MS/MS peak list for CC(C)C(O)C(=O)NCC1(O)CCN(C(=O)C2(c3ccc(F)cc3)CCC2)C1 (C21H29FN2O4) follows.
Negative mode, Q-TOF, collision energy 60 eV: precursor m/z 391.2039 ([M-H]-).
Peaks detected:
112.0750 <9>; 113.0346 <21>; 149.0743 <13>; 174.0478 <8>; 176.0544 <12>; 178.0664 <100>; 200.1179 <4>; 206.0997 <87>; 263.1189 <10>
